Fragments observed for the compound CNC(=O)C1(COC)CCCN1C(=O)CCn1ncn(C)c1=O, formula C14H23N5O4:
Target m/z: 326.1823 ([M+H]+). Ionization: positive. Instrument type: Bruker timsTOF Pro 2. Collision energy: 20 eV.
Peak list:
- tall (>30%): 154.062 [C6H8N3O2+]
- medium (5-30%): 267.145 [C12H19N4O3+] 195.113 [C10H15N2O2+] 295.143 [C13H19N4O4+] 326.181 [C14H24N5O4+] 294.156 [C13H20N5O3+]
- short (<5%): 100.051 [C3H6N3O+] 196.108 [C9H14N3O2+] 173.129 [C8H17N2O2+] 112.050 [C4H6N3O+] 114.091 [C6H12NO+]
CCS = 169.4
